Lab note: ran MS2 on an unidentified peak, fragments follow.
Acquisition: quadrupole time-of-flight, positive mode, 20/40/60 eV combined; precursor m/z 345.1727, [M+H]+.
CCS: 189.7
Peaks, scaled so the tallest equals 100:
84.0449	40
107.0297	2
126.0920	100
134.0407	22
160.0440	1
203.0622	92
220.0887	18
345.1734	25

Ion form [M+H]+; neutral M computed as 345.1727 - 1.0073 = 344.1654.
Elemental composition C18H21FN4O2 (+1.7 ppm, RDBE 10), picked from 54 formulas within 10 ppm.
Here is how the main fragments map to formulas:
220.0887 C11H11FN3O+, loss of C7H11NO
203.0622 C11H8FN2O+, loss of C7H14N2O
126.0920 C7H12NO+, loss of C11H10FN3O
84.0449 C4H6NO+, loss of C14H16FN3O
Pieces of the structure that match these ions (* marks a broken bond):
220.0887 *NC(=O)c1cc(-c2ccc(F)cc2)n(C)n1
203.0622 *C(=O)c1cc(-c2ccc(F)cc2)n(C)n1
126.0920 *C1CC(=O)N(C(C)C)C1
Structure: CC(C)N1CC(NC(=O)c2cc(-c3ccc(F)cc3)n(C)n2)CC1=O (C18H21FN4O2).
